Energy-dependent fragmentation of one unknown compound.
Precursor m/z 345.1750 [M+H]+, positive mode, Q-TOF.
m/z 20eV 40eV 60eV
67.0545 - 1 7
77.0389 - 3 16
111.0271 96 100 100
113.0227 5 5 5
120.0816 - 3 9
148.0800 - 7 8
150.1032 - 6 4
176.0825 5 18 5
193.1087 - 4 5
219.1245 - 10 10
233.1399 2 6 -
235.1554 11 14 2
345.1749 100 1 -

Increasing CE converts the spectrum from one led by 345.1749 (C18H25N4OS+) to one led by 111.0271 (C6H7S+).
Question: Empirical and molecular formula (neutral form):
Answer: C18H24N4OS
Question: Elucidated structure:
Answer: Cc1ccsc1CN(C(=O)c1ccc(N2CCCC2)nn1)C(C)C
